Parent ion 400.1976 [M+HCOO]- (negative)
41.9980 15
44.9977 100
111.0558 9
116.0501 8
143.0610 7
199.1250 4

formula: C19H25N5O2
fragments: 143.0610 C9H7N2-, 111.0558 C5H7N2O-, 41.9980 CNO-
smiles: CC(C)(C)c1nn(-c2ccccc2)cc1C(=O)NC1CCN(C(N)=O)C1
instrument: Orbitrap ID-X
collision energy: NCE 60
